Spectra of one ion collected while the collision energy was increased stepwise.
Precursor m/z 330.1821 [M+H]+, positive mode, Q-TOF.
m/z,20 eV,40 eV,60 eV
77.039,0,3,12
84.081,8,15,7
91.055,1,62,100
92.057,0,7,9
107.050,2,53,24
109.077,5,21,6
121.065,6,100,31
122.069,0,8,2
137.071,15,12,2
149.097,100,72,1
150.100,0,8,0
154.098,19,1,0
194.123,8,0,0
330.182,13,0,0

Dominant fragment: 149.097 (C10H13O+) at low energy, 91.055 (C7H7+) at high energy.
1. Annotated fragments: 154.098 C7H12N3O+; 149.097 C10H13O+; 137.071 C7H9N2O+; 121.065 C8H9O+; 109.077 C6H9N2+; 107.050 C7H7O+; 91.055 C7H7+; 84.081 C5H10N+
2. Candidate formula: C18H23N3O3
3. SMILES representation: CCC(Oc1ccccc1C)C(=O)NC1(c2ncon2)CCCC1
